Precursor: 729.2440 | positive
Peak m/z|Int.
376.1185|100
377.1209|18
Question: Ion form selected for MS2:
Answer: [2M+Na]+
Question: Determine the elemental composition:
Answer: C18H16FN5O2
Question: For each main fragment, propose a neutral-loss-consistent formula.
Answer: 376.1185 C18H16FN5NaO2+
Question: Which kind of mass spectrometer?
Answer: Bruker timsTOF Pro 2
Question: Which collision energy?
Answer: 40 eV
Question: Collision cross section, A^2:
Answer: 276.4
